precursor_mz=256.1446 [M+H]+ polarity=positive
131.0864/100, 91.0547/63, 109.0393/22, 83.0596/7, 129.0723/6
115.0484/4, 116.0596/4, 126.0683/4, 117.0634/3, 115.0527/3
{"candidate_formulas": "C7H19ClFN7 (-0.5 ppm), C15H17N3O (+0.6 ppm), C12H18FN3O2 (-3.8 ppm), C13H22NO2P (-5.8 ppm), C9H19F2N3O3 (-8.3 ppm); 11 CHNOPSFCl formulas within 10 ppm", "formula": "C15H17N3O", "diagnostic_ions": "91.0547 = benzyl/tropylium", "rdbe": "9", "groups": "amide, benzene ring, pyrazole", "smiles": "Cn1cc(C(=O)NC2CCCc3ccccc32)cn1", "instrument": "Bruker timsTOF Pro 2", "collision_energy": "40 eV", "ccs": "158.7"}
